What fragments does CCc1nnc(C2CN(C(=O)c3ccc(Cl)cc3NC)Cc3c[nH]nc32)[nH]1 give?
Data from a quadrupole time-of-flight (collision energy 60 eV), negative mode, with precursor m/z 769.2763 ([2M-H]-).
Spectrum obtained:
165.023; 22 C8H6ClN2- | 183.033; 338 C8H8ClN2O- | 188.094; 604 C9H10N5- | 200.094; 999 C10H10N5-
CCS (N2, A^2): 281.5
